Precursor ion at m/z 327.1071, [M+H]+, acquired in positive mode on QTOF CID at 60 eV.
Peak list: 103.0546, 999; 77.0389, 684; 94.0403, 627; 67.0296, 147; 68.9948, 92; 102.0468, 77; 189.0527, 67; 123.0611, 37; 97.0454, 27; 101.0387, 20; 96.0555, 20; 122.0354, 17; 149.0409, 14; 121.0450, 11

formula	C14H13F3N4O2
smiles	c1(N)nccnc1C(=O)NC(C)c1ccc(OC(F)(F)F)cc1
